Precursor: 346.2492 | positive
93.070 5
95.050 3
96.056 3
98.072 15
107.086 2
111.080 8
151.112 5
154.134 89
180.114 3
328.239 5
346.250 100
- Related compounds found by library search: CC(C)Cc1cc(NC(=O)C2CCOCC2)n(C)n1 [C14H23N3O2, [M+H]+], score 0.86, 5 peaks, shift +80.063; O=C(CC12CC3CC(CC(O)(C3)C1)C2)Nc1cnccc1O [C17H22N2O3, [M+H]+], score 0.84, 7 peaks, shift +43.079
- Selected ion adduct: [M+H]+
- Monoisotopic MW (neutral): 345.2416
- Formula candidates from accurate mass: C20H31N3O2 (+0.9 ppm), C13H31N9S (-1.1 ppm), C19H36ClNO2 (-4.4 ppm); 13 CHNOPSFCl formulas within 10 ppm
- Based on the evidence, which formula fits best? C20H31N3O2
- Ion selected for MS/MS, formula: C20H32N3O2+
- Which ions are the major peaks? 154.134 C8H16N3+; 111.080 C7H11O+; 98.072 C4H8N3+
- Deduced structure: CC(C)Cc1cc(NC(=O)CC23CC4CC(CC(O)(C4)C2)C3)n(C)n1
- Instrument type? Bruker timsTOF Pro 2
- Which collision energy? stepped 20/40/60 eV
- CCS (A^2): 194.1
